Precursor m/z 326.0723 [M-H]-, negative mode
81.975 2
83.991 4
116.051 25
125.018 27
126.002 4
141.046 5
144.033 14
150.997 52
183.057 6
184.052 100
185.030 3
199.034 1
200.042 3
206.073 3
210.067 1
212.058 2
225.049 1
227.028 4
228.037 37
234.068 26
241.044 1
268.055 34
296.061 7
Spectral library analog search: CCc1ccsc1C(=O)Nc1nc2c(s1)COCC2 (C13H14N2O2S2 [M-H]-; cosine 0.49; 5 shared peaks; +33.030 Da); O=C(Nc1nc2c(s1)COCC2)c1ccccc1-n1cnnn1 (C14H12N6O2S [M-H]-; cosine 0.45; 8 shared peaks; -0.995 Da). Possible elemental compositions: C15H13N5O2S (+1.8 ppm), C12H11F6N3O (-3.2 ppm), C14H15ClF5N (-5.3 ppm), C11H13N5O7 (-5.9 ppm), C8H13F3N7O2P (-7.5 ppm); 72 CHNOPSFCl formulas within 10 ppm. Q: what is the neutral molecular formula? C15H13N5O2S. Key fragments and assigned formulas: 296.061 C14H10N5OS-; 150.997 C6H3N2OS-; 125.018 C5H5N2S-. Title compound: N-{4H,6H,7H-pyrano[4,3-d][1,3]thiazol-2-yl}-4-(1H-1,2,3-triazol-1-yl)benzamide. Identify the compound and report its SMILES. c1cc(-n2ccnn2)ccc1C(=O)Nc1nc2c(s1)COCC2. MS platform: Bruker timsTOF Pro 2. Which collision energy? 40 eV. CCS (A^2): 181.1.
